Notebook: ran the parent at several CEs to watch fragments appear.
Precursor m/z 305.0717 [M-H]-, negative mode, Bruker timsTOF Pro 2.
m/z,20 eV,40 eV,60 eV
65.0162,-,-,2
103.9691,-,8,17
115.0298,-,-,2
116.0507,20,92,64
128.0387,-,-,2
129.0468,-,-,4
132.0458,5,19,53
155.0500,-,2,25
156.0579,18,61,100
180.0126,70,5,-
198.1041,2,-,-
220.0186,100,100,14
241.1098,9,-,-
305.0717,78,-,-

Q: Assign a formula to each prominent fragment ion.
220.0186 C9H6N3O2S-; 180.0126 C8H6NO2S-; 116.0507 C8H6N-
From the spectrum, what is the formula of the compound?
C13H14N4O3S
2D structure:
c1ccc(S(=O)(=O)Nc2nnc(CCC)o2)c(C#N)c1C
Common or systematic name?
2-cyano-3-methyl-N-(5-propyl-1,3,4-oxadiazol-2-yl)benzene-1-sulfonamide
